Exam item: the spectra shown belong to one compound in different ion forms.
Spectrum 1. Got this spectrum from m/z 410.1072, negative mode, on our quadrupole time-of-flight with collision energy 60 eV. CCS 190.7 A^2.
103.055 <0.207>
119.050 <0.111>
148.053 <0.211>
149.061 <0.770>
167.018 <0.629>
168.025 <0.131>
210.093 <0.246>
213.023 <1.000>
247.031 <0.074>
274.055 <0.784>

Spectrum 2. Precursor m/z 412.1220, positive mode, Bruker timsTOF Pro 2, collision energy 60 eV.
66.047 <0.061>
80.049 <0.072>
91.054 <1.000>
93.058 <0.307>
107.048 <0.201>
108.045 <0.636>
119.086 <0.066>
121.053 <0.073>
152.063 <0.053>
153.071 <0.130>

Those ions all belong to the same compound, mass 411.1145 from 410.1072 as [M-H]-; 411.1147 from 412.1220 as [M+H]+.
MolecularFormula: C22H21NO5S. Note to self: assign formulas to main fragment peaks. from the [M-H]- precursor, 274.055 C14H12NO3S-, 213.023 C9H9O4S-, 167.018 C8H7O2S-, 149.061 C9H9O2-, 148.053 C9H8O2-. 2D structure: c1(NS(=O)(=O)c2ccc(CCC(=O)O)cc2)ccc(OCc2ccccc2)cc1. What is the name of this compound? 3-(4-{[4-(benzyloxy)phenyl]sulfamoyl}phenyl)propanoic acid.
